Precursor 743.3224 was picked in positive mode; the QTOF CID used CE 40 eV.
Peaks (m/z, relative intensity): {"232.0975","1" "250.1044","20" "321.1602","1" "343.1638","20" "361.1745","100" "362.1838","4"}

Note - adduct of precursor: [2M+Na]+
State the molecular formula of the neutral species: C17H23F3N2O3
Tentative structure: CN(CC(O)COc1ccc(C(F)(F)F)cc1)C(=O)C1CCCC1N
